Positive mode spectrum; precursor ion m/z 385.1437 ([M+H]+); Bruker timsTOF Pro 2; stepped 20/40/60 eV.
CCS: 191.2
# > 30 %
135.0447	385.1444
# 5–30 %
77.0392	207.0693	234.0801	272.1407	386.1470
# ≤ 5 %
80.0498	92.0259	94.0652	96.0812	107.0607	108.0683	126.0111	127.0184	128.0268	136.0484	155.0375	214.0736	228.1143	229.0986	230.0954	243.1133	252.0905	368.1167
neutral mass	384.1353
precursor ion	C20H22ClN4O2+
fragments	272.1407 C15H18N3O2+, 207.0693 C11H12ClN2+, 126.0111 C6H5ClN+, 108.0683 C6H8N2+, 77.0392 C6H5+
formula	C20H21ClN4O2
rdbe	12
smiles	COc1ccccc1-c1nc(C2CCN(Cc3ncccc3Cl)CC2)no1
